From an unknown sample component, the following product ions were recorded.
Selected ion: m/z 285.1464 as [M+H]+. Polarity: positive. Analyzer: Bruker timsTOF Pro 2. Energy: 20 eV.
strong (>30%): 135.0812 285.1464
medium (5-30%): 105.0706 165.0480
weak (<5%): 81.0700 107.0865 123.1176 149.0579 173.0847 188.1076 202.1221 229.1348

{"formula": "C14H16N6O", "smiles": "COc1ccc(C)cc1CN(C)c1ccc2nnnn2n1"}
